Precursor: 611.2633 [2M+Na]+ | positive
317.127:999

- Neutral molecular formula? C18H18N2O2
- Ion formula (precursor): C36H36N4NaO4+
- Exercise: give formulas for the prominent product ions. 317.127 C18H18N2NaO2+
- Instrument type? Bruker timsTOF Pro 2
- Which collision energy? 40 eV
- Collision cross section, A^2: 245.1
